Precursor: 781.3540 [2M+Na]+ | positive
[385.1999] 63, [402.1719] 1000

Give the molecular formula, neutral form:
C21H22FN5O
Calculated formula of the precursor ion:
C42H44F2N10NaO2+
Instrument:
Bruker timsTOF Pro 2
Which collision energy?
20 eV
CCS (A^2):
291.8
